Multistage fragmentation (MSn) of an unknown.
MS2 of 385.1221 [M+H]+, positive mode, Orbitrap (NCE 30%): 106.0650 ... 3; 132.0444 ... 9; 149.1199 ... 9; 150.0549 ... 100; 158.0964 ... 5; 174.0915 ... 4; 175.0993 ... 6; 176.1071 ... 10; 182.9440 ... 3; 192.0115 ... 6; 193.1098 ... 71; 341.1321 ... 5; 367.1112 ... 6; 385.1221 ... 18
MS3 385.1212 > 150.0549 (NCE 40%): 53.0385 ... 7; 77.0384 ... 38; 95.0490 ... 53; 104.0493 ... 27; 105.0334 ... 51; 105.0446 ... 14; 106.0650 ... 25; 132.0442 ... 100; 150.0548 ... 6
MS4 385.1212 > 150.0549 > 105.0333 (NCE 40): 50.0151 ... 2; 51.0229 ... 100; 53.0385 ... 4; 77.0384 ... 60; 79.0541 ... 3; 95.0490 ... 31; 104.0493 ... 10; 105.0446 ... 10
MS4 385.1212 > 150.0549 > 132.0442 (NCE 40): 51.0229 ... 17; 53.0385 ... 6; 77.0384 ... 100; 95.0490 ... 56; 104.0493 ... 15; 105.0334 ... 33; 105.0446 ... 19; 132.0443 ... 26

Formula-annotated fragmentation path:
C20H21N2O4S+ -(C12H13NO2S)-> C8H8NO2+ -(CH3NO)-> C7H5O+
C20H21N2O4S+ -(C12H13NO2S)-> C8H8NO2+ -(H2O)-> C8H6NO+
{"formula": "C20H20N2O4S", "smiles": "CCCCN(c1ccccc1C(=O)O)S(=O)(=O)c1cccc2cccnc12"}
